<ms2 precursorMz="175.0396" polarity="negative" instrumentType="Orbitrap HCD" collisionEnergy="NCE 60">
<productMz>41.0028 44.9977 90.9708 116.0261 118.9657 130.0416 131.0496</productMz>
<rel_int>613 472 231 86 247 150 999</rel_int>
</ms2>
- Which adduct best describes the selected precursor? [M-H]-
- Write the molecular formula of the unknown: C10H8O3
- Any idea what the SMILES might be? Cc1cccc2cc(C(=O)O)oc12
